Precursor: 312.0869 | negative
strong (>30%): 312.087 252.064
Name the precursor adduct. [M-H]-
Candidate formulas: C11H24NO3PS2 (+2.1 ppm), C17H15NO5 (-2.7 ppm), C8H14F3N7OS (+2.9 ppm), C10H20NO8P (+4.9 ppm); 25 CHNOPSFCl formulas within 5 ppm
So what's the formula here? C17H15NO5
RDBE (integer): 11
Structure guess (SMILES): C(Cc1c(C)c2c(=O)[nH]c3ccccc3c2oc1=O)OC(C)=O
Instrument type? Orbitrap ID-X
Which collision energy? 20% (normalized)
